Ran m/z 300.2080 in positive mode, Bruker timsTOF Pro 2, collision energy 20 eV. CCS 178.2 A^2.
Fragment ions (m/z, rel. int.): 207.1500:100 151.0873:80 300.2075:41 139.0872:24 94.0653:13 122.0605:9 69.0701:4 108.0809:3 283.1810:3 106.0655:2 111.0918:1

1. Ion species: [M+H]+
2. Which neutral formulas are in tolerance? C16H30NO2P (-2.3 ppm), C18H25N3O (+3.2 ppm), C15H29N3OS (-8.1 ppm); 11 CHNOPSFCl formulas within 10 ppm
3. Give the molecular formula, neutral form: C18H25N3O
4. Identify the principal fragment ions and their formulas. 207.1500 C12H19N2O+; 151.0873 C8H11N2O+; 139.0872 C7H11N2O+; 122.0605 C7H8NO+; 94.0653 C6H8N+; 69.0701 C5H9+
5. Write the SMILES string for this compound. CC1CC(C#N)(C(=O)NCC(Nc2ccccc2)C(C)C)C1
6. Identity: 1-cyano-3-methyl-N-[3-methyl-2-(phenylamino)butyl]cyclobutane-1-carboxamide
